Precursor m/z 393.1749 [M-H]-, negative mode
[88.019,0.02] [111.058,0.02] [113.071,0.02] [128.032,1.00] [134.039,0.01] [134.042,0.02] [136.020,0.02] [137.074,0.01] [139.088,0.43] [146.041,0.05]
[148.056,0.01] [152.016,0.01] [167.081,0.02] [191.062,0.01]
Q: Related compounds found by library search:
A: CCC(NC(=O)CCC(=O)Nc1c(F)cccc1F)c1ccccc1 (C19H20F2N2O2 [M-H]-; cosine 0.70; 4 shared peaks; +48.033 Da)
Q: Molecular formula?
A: C19H24F2N4O3
Q: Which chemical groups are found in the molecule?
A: amide; lactam; urea; benzene ring; pyrrolidine; aryl fluoride
Q: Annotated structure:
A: c1(N2CCC(NC(=O)C3CCCN3C(=O)NC(C)C)C2=O)c(F)cccc1F
Q: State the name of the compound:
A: (2S)-N2-[1-(2,6-difluorophenyl)-2-oxopyrrolidin-3-yl]-N1-(propan-2-yl)pyrrolidine-1,2-dicarboxamide
Q: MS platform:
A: Bruker timsTOF Pro 2
Q: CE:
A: 60 eV
Q: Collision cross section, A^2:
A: 196.3
